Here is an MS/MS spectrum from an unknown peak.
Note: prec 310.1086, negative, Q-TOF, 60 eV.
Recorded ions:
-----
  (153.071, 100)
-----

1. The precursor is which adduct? [M-H]-
2. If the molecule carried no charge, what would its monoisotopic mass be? 311.1158
3. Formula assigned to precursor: C18H16NO4-
4. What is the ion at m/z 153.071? C12H9-
5. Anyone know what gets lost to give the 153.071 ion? C6H7NO4
6. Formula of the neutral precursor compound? C18H17NO4
7. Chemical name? 4-{[1,1'-biphenyl]-4-carbonyl}morpholine-3-carboxylic acid
8. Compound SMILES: O=C(O)C1COCCN1C(=O)c1ccc(-c2ccccc2)cc1
